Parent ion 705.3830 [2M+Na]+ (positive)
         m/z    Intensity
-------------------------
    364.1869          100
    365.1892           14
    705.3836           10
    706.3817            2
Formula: C17H23N7O
Instrument: Bruker timsTOF Pro 2
Collision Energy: 20 eV
Ccs: 253.2
